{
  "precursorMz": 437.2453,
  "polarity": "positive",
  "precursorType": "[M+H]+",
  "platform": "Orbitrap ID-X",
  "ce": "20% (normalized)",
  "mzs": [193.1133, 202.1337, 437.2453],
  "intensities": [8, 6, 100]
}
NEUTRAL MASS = 436.2387
PRECURSOR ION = C24H30FN6O+
FRAGMENTS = 193.1133 C11H14FN2+
FORMULA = C24H29FN6O
RDBE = 13
GROUPS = tertiary amine, aniline nitrogen, benzene ring, pyridine, piperidine, piperazine, aryl fluoride
SMILES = o1nc(-c2ccc(N3CCC(C)CC3)nc2)nc1CN1CCN(c2ccccc2F)CC1
NAME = 1-(2-fluorophenyl)-4-({3-[6-(4-methylpiperidin-1-yl)pyridin-3-yl]-1,2,4-oxadiazol-5-yl}methyl)piperazine
